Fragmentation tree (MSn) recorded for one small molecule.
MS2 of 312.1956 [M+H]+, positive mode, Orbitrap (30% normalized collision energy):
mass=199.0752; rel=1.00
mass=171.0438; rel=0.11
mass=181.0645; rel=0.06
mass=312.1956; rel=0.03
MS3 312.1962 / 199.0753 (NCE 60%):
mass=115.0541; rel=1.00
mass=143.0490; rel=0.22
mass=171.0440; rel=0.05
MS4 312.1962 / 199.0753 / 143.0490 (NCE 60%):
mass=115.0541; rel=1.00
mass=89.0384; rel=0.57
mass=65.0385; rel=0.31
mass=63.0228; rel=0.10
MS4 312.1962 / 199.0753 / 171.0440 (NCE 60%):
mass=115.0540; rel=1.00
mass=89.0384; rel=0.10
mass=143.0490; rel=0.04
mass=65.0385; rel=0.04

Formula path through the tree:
C20H26NO2+, minus C7H15N gives C13H11O2+, minus C3H4O gives C10H7O+
C20H26NO2+, minus C7H15N gives C13H11O2+, minus C2H4 gives C11H7O2+
{"formula": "C20H25NO2", "smiles": "CCOc1ccc2ccccc2c1C(=O)NC1CCCCCC1"}
